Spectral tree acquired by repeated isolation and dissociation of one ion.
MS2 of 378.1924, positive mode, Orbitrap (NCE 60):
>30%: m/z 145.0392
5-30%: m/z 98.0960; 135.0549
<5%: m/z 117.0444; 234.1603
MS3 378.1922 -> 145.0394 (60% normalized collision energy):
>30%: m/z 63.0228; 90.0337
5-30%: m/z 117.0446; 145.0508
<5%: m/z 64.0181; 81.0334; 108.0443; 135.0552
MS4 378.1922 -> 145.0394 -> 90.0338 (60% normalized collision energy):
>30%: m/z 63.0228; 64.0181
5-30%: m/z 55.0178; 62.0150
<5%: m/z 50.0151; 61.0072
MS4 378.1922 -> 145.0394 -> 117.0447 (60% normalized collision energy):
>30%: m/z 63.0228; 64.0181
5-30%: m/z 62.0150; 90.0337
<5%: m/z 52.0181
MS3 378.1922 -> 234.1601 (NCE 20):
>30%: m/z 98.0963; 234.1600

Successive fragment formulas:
C21H24N5O2+ -(C13H19N3O)-> C8H5N2O+ -(C2HNO)-> C6H4N+
C21H24N5O2+ -(C13H19N3O)-> C8H5N2O+ -(CO)-> C7H5N2+
C21H24N5O2+ -(C8H4N2O)-> C13H20N3O+
Question: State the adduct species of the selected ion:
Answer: [M+H]+
Question: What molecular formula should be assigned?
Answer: C21H23N5O2
Question: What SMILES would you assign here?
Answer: O=C(c1ccc2nc[nH]c2c1)N1CCC(Cn2nc3c(cc2=O)CCC3)CC1
Question: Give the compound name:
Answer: 2-{[1-(1H-1,3-benzodiazole-5-carbonyl)piperidin-4-yl]methyl}-2H,3H,5H,6H,7H-cyclopenta[c]pyridazin-3-one
